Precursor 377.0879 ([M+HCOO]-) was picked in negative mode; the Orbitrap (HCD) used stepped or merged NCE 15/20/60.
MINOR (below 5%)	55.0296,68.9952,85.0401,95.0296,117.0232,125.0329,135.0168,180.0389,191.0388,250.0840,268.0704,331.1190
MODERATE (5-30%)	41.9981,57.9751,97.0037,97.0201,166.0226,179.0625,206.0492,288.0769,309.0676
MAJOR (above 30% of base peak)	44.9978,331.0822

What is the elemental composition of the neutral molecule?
C13H12F4N4O2
Can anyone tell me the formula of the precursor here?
C14H13F4N4O4-
Fragment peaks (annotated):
331.0822 C13H11F4N4O2-; 191.0388 C5H5F2N4O2-; 180.0389 C5H5F3N3O-; 95.0296 C6H4F-; 68.9952 CF3-; 41.9981 CNO-
Do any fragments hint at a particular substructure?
41.9981 = cyanate
What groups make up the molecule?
amide, benzene ring, trifluoromethyl, aryl fluoride
Structure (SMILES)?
Cn1c(C(F)(F)F)nn(CC(=O)NCc2ccc(F)cc2)c1=O
